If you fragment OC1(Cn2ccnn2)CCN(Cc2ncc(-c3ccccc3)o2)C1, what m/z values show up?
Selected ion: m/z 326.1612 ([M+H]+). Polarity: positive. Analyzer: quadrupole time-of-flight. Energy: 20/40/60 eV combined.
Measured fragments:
77.0389 114 C6H5+
82.0655 38 C5H8N+
96.0812 136 C6H10N+
98.0605 28 C5H8NO+
103.0547 999
105.0336 104
112.0762 67 C6H10NO+
153.1026 26 C8H13N2O+
158.0607 891 C10H8NO+
181.1091 280 C8H13N4O+
326.1621 305 C17H20N5O2+
CCS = 175.2
